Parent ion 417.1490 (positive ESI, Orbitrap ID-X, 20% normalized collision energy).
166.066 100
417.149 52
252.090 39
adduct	[M+H]+
neutral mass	416.1415
candidate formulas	C21H22ClFN4O2 (+0.5 ppm), C26H21FO4 (-1.6 ppm), C16H22ClF5N4O (+3.6 ppm), C13H26ClF5N4OS (-4.5 ppm); 98 CHNOPSFCl formulas within 5 ppm
formula	C21H22ClFN4O2
precursor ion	C21H23ClFN4O2+
fragments	252.090 C12H15ClN3O+, 166.066 C9H9FNO+
class	Benzenoids > Benzene and substituted derivatives > Benzoic acids and derivatives
groups	amide; tertiary amine; benzene ring; piperidine; imidazole; aryl fluoride; aryl chloride
smiles	Clc1ccc2c(c1)[nH]c(=O)n2C1CCN(CCNC(=O)c2ccc(F)cc2)CC1
name	Halopemide
